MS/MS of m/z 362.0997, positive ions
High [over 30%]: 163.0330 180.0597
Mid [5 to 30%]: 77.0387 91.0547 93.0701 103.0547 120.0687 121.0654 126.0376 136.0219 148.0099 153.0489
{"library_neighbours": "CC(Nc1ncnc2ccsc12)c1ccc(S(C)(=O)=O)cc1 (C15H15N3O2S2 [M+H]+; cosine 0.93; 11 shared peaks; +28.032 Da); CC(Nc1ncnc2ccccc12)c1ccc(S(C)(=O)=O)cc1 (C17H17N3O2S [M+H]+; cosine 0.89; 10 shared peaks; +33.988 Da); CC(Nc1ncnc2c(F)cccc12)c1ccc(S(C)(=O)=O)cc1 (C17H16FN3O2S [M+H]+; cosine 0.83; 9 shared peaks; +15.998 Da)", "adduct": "[M+H]+", "candidate_formulas": "C17H19N3O2S2 (+1.5 ppm), C13H15F3N5O2P (+2.4 ppm), C12H17FN5O5P (-7.5 ppm), C28H11N (+9.1 ppm), C15H18F2NO5P (+9.3 ppm); 108 CHNOPSFCl formulas within 10 ppm", "formula": "C17H19N3O2S2", "precursor_ion": "C17H20N3O2S2+", "fragments": "180.0597 C8H10N3S+, 163.0330 C8H7N2S+, 103.0547 C8H7+", "diagnostic_ions": "91.0547 = benzyl/tropylium, 77.0387 = phenyl", "smiles": "Cc1sc2ncnc(NC(C)c3ccc(S(C)(=O)=O)cc3)c2c1C", "instrument": "Bruker timsTOF Pro 2", "collision_energy": "60 eV", "ccs": "192.7"}
